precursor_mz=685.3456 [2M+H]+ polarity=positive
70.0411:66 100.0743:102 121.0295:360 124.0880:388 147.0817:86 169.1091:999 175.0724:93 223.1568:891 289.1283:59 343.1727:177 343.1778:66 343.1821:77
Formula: C18H22N4O3
Fragments: 169.1091 C7H13N4O+, 147.0817 C10H11O+, 124.0880 C6H10N3+, 121.0295 C7H5O2+, 100.0743 C5H10NO+
Smiles: O=C(c1ccccc1OCC1CC1)N1CCC(O)(Cn2ccnn2)C1
Instrument: Bruker timsTOF Pro 2
Collision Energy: 60 eV
Ccs: 244.9
